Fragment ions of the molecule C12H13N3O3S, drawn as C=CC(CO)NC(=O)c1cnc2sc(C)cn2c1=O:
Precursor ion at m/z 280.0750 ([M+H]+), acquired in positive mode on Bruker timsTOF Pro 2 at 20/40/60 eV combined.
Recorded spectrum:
280.0758:3 262.0649:8 193.0079:100 192.0233:8 125.0175:59 98.0061:10 71.9905:4
